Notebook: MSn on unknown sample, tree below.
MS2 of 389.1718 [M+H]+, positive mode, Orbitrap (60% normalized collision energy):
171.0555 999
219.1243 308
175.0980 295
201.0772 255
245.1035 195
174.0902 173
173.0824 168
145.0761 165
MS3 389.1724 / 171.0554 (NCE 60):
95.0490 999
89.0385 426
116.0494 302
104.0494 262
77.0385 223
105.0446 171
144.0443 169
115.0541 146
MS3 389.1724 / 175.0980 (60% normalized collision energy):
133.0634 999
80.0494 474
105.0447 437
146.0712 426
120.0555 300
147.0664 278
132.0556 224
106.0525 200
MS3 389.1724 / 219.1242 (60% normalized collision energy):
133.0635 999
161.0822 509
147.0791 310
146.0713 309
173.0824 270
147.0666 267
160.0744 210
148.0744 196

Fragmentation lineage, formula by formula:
C21H21N6O2+, minus C11H14N4O gives C10H7N2O+
C21H21N6O2+, minus C12H10N2O2 gives C9H11N4+
C21H21N6O2+, minus C10H6N2O gives C11H15N4O+
- Give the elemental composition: C21H20N6O2
- What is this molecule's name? N-[2-(morpholin-4-yl)-1H-1,3-benzodiazol-5-yl]-3-phenyl-1H-pyrazole-4-carboxamide
- Tentative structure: c1(-c2ccccc2)[nH]ncc1C(=O)Nc1ccc2nc(N3CCOCC3)[nH]c2c1
